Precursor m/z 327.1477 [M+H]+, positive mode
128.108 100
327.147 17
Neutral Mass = 326.1397
Candidate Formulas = C16H23ClN2O3 (+2.2 ppm), C14H19FN4O4 (+4.3 ppm), C16H23ClF4 (-6.2 ppm), C11H20F6N2O2 (-7.6 ppm), C17H18N4O3 (+7.8 ppm); 43 CHNOPSFCl formulas within 10 ppm
Formula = C16H23ClN2O3
Fragments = 128.108 C7H14NO+
Smiles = COc1cc(Cl)c(C)cc1NC(=O)C(C)N1CCOC(C)C1
Instrument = Bruker timsTOF Pro 2
Collision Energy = 20 eV
Ccs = 183.5
